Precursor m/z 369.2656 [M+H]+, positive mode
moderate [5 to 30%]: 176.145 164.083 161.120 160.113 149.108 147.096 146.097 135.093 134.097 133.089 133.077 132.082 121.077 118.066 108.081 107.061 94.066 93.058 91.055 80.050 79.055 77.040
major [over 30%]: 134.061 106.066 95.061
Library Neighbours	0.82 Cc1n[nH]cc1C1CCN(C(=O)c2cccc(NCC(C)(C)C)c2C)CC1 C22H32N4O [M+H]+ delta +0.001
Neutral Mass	368.2576
Formula	C22H32N4O
Precursor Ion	C22H33N4O+
Fragments	134.061 C8H8NO+, 107.061 C6H7N2+, 106.066 C7H8N+, 95.061 C5H7N2+, 77.040 C6H5+
Groups	amide, aniline nitrogen, benzene ring, piperidine, pyrazole
Name	2-methyl-3-[4-(1-methyl-1H-pyrazol-4-yl)piperidine-1-carbonyl]-N-(3-methylbutan-2-yl)aniline
Smiles	C1CC(c2cnn(C)c2)CCN1C(=O)c1cccc(NC(C)C(C)C)c1C
Instrument	Bruker timsTOF Pro 2
Collision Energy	60 eV
Ccs	203.7
